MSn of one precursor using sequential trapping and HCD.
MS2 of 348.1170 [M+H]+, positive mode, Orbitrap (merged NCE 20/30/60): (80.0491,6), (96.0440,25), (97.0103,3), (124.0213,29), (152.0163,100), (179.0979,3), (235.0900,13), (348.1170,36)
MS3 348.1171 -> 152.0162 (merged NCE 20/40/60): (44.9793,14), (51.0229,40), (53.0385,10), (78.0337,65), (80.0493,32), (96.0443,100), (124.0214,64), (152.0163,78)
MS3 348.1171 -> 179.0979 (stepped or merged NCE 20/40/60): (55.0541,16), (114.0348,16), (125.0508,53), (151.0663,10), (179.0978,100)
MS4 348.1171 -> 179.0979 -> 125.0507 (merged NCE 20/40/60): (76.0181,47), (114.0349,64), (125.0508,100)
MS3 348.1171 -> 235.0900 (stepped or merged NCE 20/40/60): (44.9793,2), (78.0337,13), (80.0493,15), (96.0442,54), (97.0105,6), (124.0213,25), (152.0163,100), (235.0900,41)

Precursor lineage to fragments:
C17H19FN3O2S+ -(C10H13FN2O)-> C7H6NOS+
C17H19FN3O2S+ -(C7H7NO2S)-> C10H12FN2+ -(C4H6)-> C6H6FN2+
C17H19FN3O2S+ -(C5H4FNO)-> C12H15N2OS+
formula	C17H18FN3O2S
smiles	c1ccnc(SC)c1C(=O)N1CCC(COc2ccc(F)cn2)C1
